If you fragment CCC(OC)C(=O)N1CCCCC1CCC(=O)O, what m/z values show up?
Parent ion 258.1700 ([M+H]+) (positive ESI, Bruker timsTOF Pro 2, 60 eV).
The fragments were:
**big peaks** 140.107 [C8H14NO+] 81.070 [C6H9+] 79.054 [C6H7+]
**mid-size peaks** 84.045 [C4H6NO+] 138.091 [C8H12NO+] 73.065 [C4H9O+] 77.038 [C6H5+] 67.054 [C5H7+] 95.086 [C7H11+] 122.097 [C8H12N+] 91.055 [C7H7+] 96.082 [C6H10N+] 82.065 [C5H8N+] 93.069 [C7H9+] 84.080 [C5H10N+]
**small peaks** 110.097 [C7H12N+]
